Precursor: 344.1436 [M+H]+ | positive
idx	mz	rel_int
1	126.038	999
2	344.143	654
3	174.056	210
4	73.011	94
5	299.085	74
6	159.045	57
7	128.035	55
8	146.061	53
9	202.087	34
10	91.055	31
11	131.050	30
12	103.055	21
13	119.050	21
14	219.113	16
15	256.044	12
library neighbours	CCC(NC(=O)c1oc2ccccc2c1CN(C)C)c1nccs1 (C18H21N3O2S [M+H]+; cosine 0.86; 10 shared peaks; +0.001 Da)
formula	C18H21N3O2S
neutral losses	C2H7N (dimethylamine or ethylamine) to 299.085
name	3-[(dimethylamino)methyl]-N-[1-(4-methyl-1,3-thiazol-2-yl)ethyl]-1-benzofuran-2-carboxamide
smiles	Cc1csc(C(C)NC(=O)c2oc3ccccc3c2CN(C)C)n1
instrument	Bruker timsTOF Pro 2
collision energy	20/40/60 eV combined
ccs	186.7
